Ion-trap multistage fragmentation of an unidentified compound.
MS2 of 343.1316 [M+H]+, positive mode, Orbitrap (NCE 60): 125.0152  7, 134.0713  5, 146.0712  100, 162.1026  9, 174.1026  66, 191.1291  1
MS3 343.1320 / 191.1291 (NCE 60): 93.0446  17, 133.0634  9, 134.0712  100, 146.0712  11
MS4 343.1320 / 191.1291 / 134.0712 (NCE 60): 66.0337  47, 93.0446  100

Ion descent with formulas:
C18H20ClN4O+, minus C8H5ClO gives C10H15N4+, minus C3H7N gives C7H8N3+
1. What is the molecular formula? C18H19ClN4O
2. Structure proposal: CCn1c(CCNC(=O)Cc2ccc(Cl)cc2)nc2cccnc21
3. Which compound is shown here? 2-(4-CHLOROPHENYL)-N-(2-{3-ETHYL-3H-IMIDAZO[4,5-B]PYRIDIN-2-YL}ETHYL)ACETAMIDE
